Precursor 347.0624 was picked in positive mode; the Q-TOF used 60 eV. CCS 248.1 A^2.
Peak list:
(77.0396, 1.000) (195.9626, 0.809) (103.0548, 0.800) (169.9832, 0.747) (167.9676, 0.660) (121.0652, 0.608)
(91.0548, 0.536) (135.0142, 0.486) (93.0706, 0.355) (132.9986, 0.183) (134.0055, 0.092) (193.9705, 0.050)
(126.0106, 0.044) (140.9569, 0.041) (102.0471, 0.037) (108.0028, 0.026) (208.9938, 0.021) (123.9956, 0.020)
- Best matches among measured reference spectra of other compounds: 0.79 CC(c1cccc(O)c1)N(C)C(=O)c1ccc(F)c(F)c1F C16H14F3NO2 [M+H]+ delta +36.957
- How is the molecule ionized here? [M+H]+
- Provide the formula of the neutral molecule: C17H15ClN2O2S
- Any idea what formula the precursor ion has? C17H16ClN2O2S+
- Key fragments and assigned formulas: 195.9626 C8H3ClNOS+, 169.9832 C7H5ClNS+, 167.9676 C7H3ClNS+, 135.0142 C7H5NS+, 121.0652 C8H9O+, 103.0548 C8H7+, 91.0548 C7H7+, 77.0396 C6H5+
- Structure, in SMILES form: CC(c1cccc(O)c1)N(C)C(=O)c1sc2ncccc2c1Cl
